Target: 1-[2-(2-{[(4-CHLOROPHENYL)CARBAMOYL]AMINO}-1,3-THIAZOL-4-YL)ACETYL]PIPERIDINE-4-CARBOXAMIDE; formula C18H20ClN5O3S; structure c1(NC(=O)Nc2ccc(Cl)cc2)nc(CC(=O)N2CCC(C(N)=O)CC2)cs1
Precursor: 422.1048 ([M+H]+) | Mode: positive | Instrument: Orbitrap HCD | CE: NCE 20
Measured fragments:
Ion m/z	RelativeIntensity	label
129.1022	0.16	C6H13N2O+
141.0119	0.06	C5H5N2OS+
269.1069	0.49	C11H17N4O2S+
295.0863	1.00	C12H15N4O3S+
405.0786	0.04	C18H18ClN4O3S+
422.1048	0.67	C18H21ClN5O3S+
